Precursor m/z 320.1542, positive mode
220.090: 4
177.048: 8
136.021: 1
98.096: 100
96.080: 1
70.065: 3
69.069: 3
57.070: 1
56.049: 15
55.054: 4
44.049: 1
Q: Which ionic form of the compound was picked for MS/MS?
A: [M+H]+
Q: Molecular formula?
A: C15H21N5OS
Q: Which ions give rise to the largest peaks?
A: 98.096 C6H12N+; 70.065 C4H8N+; 56.049 C3H6N+; 55.054 C4H7+
Q: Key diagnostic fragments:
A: 70.065 = pyrrolinium (proline/pyrrolidine immonium)
Q: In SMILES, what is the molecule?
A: COc1ccc(-c2nnc(SCCN3CCCC3)n2N)cc1
Q: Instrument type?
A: Orbitrap ID-X
Q: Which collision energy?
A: 60% (normalized)
